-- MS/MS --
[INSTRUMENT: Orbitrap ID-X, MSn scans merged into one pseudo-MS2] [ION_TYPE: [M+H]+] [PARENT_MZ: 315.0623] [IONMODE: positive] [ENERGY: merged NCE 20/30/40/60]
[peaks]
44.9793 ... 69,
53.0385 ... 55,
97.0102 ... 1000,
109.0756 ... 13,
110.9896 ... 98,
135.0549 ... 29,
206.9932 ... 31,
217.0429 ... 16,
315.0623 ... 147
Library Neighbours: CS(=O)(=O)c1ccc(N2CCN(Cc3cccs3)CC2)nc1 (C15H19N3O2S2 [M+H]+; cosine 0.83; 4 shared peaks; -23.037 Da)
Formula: C16H14N2OS2
Precursor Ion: C16H15N2OS2+
Fragments: 206.9932 C10H7OS2+, 110.9896 C5H3OS+, 97.0102 C5H5S+
Smiles: O=C(c1ccsc1)N(Cc1ccsc1)Cc1ccccn1
